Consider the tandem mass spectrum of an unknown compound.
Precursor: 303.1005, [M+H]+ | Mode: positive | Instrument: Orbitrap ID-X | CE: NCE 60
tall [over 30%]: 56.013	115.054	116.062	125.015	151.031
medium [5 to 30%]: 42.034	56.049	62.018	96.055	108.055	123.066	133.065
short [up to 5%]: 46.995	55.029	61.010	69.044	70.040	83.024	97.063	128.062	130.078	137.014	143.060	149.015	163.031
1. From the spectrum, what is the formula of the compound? C15H15ClN4O
2. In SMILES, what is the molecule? O=C(N1CCn2ncnc2C1)C1(c2cccc(Cl)c2)CC1
